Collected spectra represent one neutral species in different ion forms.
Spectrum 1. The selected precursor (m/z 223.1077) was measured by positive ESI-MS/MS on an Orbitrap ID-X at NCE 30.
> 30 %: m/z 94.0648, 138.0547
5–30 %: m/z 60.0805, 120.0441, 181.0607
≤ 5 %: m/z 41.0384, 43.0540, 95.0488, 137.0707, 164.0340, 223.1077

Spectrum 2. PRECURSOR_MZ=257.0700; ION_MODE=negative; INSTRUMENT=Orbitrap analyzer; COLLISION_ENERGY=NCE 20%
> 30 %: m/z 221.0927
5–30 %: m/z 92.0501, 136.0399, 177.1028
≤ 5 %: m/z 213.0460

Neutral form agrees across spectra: 222.1004 from 223.1077 as [M+H]+, 222.1006 from 257.0700 as [M+Cl]-.
Question: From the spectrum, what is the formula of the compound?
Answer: C11H14N2O3
Question: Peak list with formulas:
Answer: from the [M+Cl]- precursor, 221.0927 C11H13N2O3-, 177.1028 C10H13N2O-, 136.0399 C7H6NO2-, 92.0501 C6H6N-
Question: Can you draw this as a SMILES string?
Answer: CC(C)NC(=O)Nc1ccc(C(=O)O)cc1
